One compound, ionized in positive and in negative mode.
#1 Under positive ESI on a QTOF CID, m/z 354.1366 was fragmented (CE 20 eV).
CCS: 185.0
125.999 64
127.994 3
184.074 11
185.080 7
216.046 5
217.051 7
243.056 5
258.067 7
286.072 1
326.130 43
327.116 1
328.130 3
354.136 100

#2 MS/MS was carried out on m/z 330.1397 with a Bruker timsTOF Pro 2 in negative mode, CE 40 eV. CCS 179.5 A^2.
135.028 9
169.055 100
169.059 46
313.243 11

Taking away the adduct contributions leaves 331.1474 from 354.1366 as [M+Na]+, 331.1470 from 330.1397 as [M-H]-.
1. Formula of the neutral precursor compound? C16H21N5OS
2. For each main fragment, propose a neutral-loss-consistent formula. from the [M+Na]+ precursor, 216.046 C10H11NNaOS+, 184.074 C10H11NNaO+, 125.999 C3H5NNaOS+
3. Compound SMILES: CNC(=O)C(Cc1ccccc1)Sc1nnnn1C1CCCC1
